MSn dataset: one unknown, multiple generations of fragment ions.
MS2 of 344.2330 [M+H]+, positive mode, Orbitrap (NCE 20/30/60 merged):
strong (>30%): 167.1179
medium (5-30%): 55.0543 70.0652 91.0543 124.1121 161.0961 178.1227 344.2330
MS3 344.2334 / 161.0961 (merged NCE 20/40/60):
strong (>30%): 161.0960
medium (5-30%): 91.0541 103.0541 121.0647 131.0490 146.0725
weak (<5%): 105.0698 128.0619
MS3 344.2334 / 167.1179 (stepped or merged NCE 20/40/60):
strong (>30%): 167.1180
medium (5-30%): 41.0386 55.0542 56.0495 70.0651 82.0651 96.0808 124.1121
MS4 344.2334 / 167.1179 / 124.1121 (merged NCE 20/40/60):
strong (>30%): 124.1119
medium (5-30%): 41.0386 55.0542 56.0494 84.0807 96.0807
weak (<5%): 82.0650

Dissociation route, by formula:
C20H30N3O2+, minus C9H17N3O gives C11H13O+
C20H30N3O2+, minus C11H15NO gives C9H15N2O+, minus CHNO gives C8H14N+
1. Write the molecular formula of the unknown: C20H29N3O2
2. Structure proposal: COc1ccc(C2CCN(C(=O)NC3CCN(C4CC4)CC3)C2)cc1
